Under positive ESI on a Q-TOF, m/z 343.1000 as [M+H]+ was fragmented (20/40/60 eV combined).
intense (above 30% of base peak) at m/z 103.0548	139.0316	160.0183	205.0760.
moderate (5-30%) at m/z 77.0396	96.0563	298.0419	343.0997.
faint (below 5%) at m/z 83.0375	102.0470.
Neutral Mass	342.0917
Precursor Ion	C14H20ClN4O2S+
Fragments	298.0419 C12H13ClN3O2S+; 139.0316 C8H8Cl+; 103.0548 C8H7+
Formula	C14H19ClN4O2S
Smiles	c1cccc(Cl)c1C(C)n1cc(CCS(=O)(=O)N(C)C)nn1
Name	2-{1-[(1R)-1-(2-chlorophenyl)ethyl]-1H-1,2,3-triazol-4-yl}-N,N-dimethylethane-1-sulfonamide
